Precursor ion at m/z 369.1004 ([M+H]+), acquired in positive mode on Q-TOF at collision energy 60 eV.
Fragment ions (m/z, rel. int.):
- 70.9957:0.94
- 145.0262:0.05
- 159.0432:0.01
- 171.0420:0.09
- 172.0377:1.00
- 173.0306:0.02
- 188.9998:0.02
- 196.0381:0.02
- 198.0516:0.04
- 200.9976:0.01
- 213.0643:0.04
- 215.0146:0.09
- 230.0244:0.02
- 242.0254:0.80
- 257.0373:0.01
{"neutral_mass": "368.0919", "precursor_ion": "C16H16F3N4OS+", "fragments": "242.0254 C11H7F3NS+, 145.0262 C7H4F3+", "formula": "C16H15F3N4OS", "rdbe": "10", "groups": "tertiary amine, benzene ring, thiazole, trifluoromethyl", "smiles": "Cc1nc(CN(C)Cc2csc(-c3ccc(C(F)(F)F)cc3)n2)no1"}
